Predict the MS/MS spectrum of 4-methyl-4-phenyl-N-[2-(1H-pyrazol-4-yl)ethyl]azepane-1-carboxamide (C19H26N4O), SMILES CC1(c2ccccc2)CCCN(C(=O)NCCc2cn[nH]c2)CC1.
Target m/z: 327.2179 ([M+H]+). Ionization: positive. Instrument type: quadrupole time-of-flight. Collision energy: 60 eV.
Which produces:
131.086, 21 C10H11+
117.070, 38 C9H9+
115.055, 22 C9H7+
105.070, 93 C8H9+
103.055, 20 C8H7+
95.061, 19 C5H7N2+
91.055, 100 C7H7+
77.039, 18 C6H5+
